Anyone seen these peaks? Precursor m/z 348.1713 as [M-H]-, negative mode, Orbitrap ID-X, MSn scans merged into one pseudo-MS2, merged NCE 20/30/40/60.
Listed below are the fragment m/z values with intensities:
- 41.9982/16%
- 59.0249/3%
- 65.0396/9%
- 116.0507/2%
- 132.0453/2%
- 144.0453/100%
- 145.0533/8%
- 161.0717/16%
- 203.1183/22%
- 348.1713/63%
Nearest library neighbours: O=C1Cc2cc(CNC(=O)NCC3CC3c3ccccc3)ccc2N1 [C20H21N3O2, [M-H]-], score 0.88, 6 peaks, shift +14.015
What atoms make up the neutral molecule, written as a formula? C21H23N3O2
Product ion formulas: 203.1183 C12H15N2O-, 161.0717 C9H9N2O-, 145.0533 C9H7NO-, 144.0453 C9H6NO-, 65.0396 C5H5-, 59.0249 CH3N2O-, 41.9982 CNO-
RDBE: 12
functional_groups: lactam, urea, benzene ring
Can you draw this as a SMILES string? O=C1Cc2cc(CNC(=O)NC3CCCCc4ccccc43)ccc2N1
